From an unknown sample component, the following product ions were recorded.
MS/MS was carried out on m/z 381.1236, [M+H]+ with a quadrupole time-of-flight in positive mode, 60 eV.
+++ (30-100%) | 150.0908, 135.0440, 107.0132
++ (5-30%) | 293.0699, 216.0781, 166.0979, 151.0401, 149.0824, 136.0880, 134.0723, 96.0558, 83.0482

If [M+H]+ is correct, the neutral compound is 381.1236 - 1.0073 = 380.1163 Da.
Of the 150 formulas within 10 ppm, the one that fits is C16H20N4O5S (+2.3 ppm, RDBE 9).
Major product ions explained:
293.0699 C12H13N4O3S+, loss of C4H8O2
149.0824 C7H9N4+, loss of C9H12O5S
136.0880 C7H10N3+, loss of C9H11NO5S
135.0440 C8H7O2+, loss of C8H14N4O3S
107.0132 C6H3O2+, loss of C10H18N4O3S
Bond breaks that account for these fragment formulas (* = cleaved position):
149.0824 *Cc1nc2n(n1)CCCC2N*
136.0880 *Cc1nc2n(n1)CCCC2*
135.0440 *c1ccc2c(c1)OCCO2
Structure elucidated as COCc1nc2n(n1)CCCC2NS(=O)(=O)c1ccc2c(c1)OCCO2; its formula is C16H20N4O5S.
